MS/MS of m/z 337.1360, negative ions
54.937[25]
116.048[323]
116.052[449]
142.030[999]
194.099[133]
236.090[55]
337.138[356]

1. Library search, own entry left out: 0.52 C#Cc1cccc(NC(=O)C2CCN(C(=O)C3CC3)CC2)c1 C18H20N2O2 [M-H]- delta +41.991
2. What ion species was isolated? [M-H]-
3. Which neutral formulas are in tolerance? C20H19FN2O2 (+0.7 ppm), C8H22F3N6O3P (-3.1 ppm), C16H28Cl2O3 (+5.1 ppm), C16H25ClF2O3 (-8.1 ppm); 51 CHNOPSFCl formulas within 10 ppm
4. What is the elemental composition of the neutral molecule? C20H19FN2O2
5. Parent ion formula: C20H18FN2O2-
6. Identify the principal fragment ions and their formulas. 236.090 C16H11FN-; 194.099 C11H13FNO-; 142.030 C9H4NO-
7. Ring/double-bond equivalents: 12
8. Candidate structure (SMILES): CC1CN(C(=O)Cc2ccc(C#N)cc2)CC(c2ccc(F)cc2)O1
9. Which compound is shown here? 4-{2-[2-(4-fluorophenyl)-6-methylmorpholin-4-yl]-2-oxoethyl}benzonitrile
10. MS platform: Bruker timsTOF Pro 2
11. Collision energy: stepped 20/40/60 eV
12. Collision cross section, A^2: 206.0
